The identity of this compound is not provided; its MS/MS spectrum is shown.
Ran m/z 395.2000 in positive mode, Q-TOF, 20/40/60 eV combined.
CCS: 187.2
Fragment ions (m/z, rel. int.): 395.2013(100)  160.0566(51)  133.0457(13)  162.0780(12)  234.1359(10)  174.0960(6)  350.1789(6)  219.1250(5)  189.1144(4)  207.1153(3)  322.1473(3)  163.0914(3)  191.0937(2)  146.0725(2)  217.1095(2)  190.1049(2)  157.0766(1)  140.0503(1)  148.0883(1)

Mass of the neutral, [M+H]+ basis: 395.2000 - 1.0073 = 394.1927 Da
Within 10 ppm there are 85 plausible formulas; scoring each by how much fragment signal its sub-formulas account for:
C18H24F2N6O2 -0.4 ppm, 82%
C19H28FN4O2P -1.7 ppm, 65%
C21H23FN6O +2.5 ppm, 88%
C21H31FN2S2 +3.7 ppm, 67%
Formula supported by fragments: C21H23FN6O, +2.5 ppm, RDBE 13.
Identify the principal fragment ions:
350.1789 C20H21FN5+, loss of formamide (or NH3 + CO) (CH3NO)
322.1473 C18H17FN5+, loss of C3H7NO
234.1359 C11H16N5O+, loss of C10H8FN
219.1250 C11H15N4O+, loss of C10H9FN2
160.0566 C10H7FN+, loss of C11H17N5O
Substructure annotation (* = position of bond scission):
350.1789 *c1nc(C)c(C)c(N2CCC(NCc3cnc4c(F)cccc4c3)C2)n1
234.1359 *NC1CCN(c2nc(C(N)=O)nc(C)c2C)C1
219.1250 *C1CCN(c2nc(C(N)=O)nc(C)c2C)C1
160.0566 *Cc1cnc2c(F)cccc2c1
The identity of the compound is Cc1nc(C(N)=O)nc(N2CCC(NCc3cnc4c(F)cccc4c3)C2)c1C, formula C21H23FN6O.
